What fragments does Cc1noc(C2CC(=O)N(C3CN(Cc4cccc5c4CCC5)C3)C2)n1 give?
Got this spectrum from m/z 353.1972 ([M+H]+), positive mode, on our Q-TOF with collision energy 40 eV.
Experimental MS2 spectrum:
131.086;1000 C10H11+|91.055;84 C7H7+|116.063;46 C9H8+|124.076;46 C7H10NO+|129.071;37 C10H9+|208.109;26 C10H14N3O2+|115.055;23 C9H7+|157.101;21 C12H13+
